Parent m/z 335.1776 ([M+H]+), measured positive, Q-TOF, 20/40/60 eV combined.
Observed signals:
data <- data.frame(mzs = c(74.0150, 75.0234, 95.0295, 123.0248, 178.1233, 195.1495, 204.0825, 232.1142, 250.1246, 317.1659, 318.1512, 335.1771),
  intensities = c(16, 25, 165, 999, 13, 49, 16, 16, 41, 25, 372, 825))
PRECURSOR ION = C18H24FN2O3+
FRAGMENTS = 318.1512 C18H21FNO3+, 123.0248 C7H4FO+, 95.0295 C6H4F+
NEUTRAL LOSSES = H3N (ammonia) to 318.1512
FORMULA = C18H23FN2O3
SMILES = NC(=O)C1CCOC1CC1CCN(C(=O)c2ccccc2F)CC1
